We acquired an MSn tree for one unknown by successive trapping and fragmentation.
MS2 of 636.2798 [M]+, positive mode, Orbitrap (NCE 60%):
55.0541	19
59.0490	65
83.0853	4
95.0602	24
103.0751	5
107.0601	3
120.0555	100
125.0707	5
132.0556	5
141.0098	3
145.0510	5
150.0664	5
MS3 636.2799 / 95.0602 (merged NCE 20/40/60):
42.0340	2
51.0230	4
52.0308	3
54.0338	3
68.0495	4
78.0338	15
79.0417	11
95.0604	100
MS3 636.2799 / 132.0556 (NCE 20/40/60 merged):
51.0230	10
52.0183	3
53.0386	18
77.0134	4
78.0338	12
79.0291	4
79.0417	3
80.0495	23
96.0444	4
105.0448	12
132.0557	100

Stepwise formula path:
C30H43ClN5O8+, minus C25H36ClN3O8 gives C5H7N2+
C30H43ClN5O8+, minus C23H37ClN2O8 gives C7H6N3+
Formula	C30H43ClN5O8+
Smiles	COCCOCCOCCOCCOC(=O)OC[n+]1ccc(NC(=NCCCCCCOc2ccc(Cl)cc2)NC#N)cc1
Name	Teglarinad
